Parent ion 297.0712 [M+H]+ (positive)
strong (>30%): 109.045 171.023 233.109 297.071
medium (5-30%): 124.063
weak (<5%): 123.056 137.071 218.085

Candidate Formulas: C13H13FN2O3S (+2.8 ppm), C9H17F4O2PS (+5.5 ppm), C11H17ClO7 (-8.0 ppm), C15H14ClFO3 (+8.0 ppm), C13H16ClF3S (+8.7 ppm); 60 CHNOPSFCl formulas within 10 ppm
Formula: C13H13FN2O3S
Precursor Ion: C13H14FN2O3S+
Fragments: 171.023 C6H7N2O2S+, 124.063 C6H8N2O+, 109.045 C7H6F+
Diagnostic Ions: 109.045 = fluorobenzyl
Groups: methoxy, sulfonamide, benzene ring, pyridine, aryl fluoride
Smiles: COc1cccnc1NS(=O)(=O)Cc1cccc(F)c1
Instrument: Bruker timsTOF Pro 2
Collision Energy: 20 eV
Ccs: 156.2
